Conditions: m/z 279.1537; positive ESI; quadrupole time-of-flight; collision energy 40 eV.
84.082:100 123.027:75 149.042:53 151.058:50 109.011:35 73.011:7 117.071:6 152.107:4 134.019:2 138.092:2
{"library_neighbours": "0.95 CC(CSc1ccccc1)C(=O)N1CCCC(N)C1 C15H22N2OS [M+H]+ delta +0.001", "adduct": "[M+H]+", "formula": "C15H22N2OS", "precursor_ion": "C15H23N2OS+", "fragments": "152.107 C9H14NO+, 151.058 C9H11S+, 149.042 C9H9S+, 123.027 C7H7S+, 109.011 C6H5S+, 84.082 C5H10N+, 73.011 C3H5S+", "name": "2-methyl-3-(phenylsulfanyl)-N-[(3S)-piperidin-3-yl]propanamide", "smiles": "CC(CSc1ccccc1)C(=O)NC1CCCNC1"}
